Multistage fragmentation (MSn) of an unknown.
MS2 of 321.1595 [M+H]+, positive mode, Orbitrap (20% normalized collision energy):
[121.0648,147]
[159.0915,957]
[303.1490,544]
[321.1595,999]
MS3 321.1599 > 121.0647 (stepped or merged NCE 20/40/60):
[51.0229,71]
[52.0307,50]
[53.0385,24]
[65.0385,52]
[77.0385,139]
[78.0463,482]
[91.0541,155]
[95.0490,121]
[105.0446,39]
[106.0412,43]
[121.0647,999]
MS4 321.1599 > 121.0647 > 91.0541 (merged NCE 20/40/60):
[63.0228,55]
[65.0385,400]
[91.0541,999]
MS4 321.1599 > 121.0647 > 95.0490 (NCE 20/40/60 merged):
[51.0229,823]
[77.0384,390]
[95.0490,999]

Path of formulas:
C20H21N2O2+ -(C12H12N2O)-> C8H9O+ -(CH2O)-> C7H7+
C20H21N2O2+ -(C12H12N2O)-> C8H9O+ -(C2H2)-> C6H7O+
FORMULA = C20H20N2O2
SMILES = COc1ccc(CCC(=O)Nc2cccc3ccc(C)nc23)cc1
